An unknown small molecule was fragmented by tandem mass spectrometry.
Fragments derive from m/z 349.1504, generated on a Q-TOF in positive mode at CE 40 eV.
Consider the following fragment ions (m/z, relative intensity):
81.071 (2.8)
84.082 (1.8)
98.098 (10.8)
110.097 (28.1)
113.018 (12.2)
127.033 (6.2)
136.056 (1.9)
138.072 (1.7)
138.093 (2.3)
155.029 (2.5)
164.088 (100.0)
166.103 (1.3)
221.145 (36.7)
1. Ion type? [M+H]+
2. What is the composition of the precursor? C17H22FN4OS+
3. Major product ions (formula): 221.145 C13H18FN2+, 164.088 C10H11FN+, 110.097 C7H12N+, 98.098 C6H12N+
4. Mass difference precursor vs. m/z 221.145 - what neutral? C4H4N2OS
5. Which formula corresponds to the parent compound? C17H21FN4OS
6. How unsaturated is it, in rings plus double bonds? 9
7. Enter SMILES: CC(C(=O)Nc1nccs1)N1CCC(Nc2ccc(F)cc2)CC1
